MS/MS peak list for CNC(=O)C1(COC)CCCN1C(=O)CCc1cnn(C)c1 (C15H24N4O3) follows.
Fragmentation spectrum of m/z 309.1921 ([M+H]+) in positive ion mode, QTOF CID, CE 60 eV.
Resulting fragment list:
67.0424[0.05]
70.0660[0.02]
80.0504[0.06]
82.0659[0.74]
84.0812[0.03]
85.0656[0.10]
86.0608[0.06]
95.0609[0.76]
114.0918[1.00]
